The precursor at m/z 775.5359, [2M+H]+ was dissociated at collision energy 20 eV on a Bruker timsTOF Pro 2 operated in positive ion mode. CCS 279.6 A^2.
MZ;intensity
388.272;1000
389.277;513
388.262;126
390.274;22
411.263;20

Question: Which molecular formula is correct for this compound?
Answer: C21H33N5O2
